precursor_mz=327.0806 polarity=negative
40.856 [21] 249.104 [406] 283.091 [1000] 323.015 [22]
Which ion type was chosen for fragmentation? [M-H]-. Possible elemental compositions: C17H16N2O3S (-0.9 ppm), C18H9FN6 (+1.8 ppm), C13H12N8OS (+7.3 ppm); 80 CHNOPSFCl formulas within 10 ppm. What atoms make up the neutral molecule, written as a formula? C17H16N2O3S. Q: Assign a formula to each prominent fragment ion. 283.091 C16H15N2OS-. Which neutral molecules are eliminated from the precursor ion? CO2 (carbon dioxide) to 283.091. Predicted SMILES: O=C(O)C1Cc2ccccc2CN1C(=O)c1csc(C2CC2)n1. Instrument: Bruker timsTOF Pro 2. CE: 20/40 eV combined. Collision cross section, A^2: 205.0.
